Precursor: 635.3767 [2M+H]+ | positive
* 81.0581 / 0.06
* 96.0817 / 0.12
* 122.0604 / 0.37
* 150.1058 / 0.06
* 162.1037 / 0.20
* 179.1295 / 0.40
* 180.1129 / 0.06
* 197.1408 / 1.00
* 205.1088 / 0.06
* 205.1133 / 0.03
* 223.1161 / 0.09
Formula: C16H23N5O2
Fragments: 197.1408 C9H17N4O+; 179.1295 C9H15N4+; 162.1037 C9H12N3+; 122.0604 C7H8NO+; 96.0817 C6H10N+
Smiles: Cc1cc(C)c(C(=O)NCC2CC(c3nncn3C)CC2O)[nH]1
Instrument: Bruker timsTOF Pro 2
Collision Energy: 60 eV
Ccs: 237.3
